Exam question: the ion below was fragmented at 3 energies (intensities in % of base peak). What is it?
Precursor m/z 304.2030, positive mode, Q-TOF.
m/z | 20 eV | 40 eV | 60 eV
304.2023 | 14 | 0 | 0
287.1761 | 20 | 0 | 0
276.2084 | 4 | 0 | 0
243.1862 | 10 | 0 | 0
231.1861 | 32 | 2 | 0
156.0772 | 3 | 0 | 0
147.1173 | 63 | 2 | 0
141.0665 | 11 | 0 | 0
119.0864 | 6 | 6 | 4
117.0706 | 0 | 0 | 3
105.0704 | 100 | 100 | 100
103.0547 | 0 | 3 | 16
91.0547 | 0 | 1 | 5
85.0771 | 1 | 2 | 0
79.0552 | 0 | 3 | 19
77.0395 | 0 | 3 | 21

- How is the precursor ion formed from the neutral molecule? [M+H]+
- Top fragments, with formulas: 287.1761 C17H23N2O2+; 231.1861 C15H23N2+; 147.1173 C11H15+; 141.0665 C6H9N2O2+; 105.0704 C8H9+; 103.0547 C8H7+; 79.0552 C6H7+; 77.0395 C6H5+
- Assigned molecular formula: C17H25N3O2
- Output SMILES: C(N)(=O)CN1CCN(Cc2ccccc2CC(C)C)CC1=O
